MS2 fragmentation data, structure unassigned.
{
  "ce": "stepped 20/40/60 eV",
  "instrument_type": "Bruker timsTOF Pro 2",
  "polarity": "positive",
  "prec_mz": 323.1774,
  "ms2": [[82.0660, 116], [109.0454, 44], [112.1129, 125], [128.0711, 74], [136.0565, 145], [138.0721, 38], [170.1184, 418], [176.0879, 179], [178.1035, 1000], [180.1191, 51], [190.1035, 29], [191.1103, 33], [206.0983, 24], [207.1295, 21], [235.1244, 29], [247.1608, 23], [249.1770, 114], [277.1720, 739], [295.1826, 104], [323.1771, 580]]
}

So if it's [M+H]+, the molecule itself is 323.1774 - 1.0073 = 322.1701 Da.
A 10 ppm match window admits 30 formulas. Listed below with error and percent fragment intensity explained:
C17H23FN2O3 +2.6 ppm, 98%
C17H26N2O2S -4.3 ppm, 72%
C15H20F2N6 -5.1 ppm, 80%
C10H20F2N8O2 +7.4 ppm, 95%
C12H26N4O4S +8.2 ppm, 73%
Looks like C17H23FN2O3 is the answer: fragments fit, +2.6 ppm, RDBE 7.
How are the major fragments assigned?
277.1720 C16H22FN2O+, loss of formic acid (or H2O + CO) (CH2O2)
178.1035 C11H13FN+, loss of C6H11NO3
176.0879 C11H11FN+, loss of C6H13NO3
170.1184 C9H16NO2+, loss of C8H8FNO
136.0565 C8H7FN+, loss of C9H17NO3
Parts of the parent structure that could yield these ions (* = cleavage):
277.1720 *CN(CCC)C1CCCN(c2cc(C)ccc2F)C1=O
170.1184 *CCCC(*)N(CCC)CC(=O)O
136.0565 *CN(*)c1cc(C)ccc1F
Answer: C17H23FN2O3, N(CCC)(CC(=O)O)C1CCCN(c2cc(C)ccc2F)C1=O
